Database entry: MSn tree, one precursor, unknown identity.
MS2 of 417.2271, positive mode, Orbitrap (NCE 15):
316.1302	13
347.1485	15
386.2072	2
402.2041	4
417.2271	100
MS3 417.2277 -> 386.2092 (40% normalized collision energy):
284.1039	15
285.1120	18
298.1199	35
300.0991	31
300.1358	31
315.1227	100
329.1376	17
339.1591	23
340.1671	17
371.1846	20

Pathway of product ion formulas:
C24H33O6+ -(CH3O)-> C23H30O5+
ADDUCT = [M+H]+
FORMULA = C24H32O6
SMILES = COc1cc2c(c(OC)c1OC)-c1c(cc(OC)c(OC)c1OC)CC(C)C(C)C2
NAME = schisandrin A
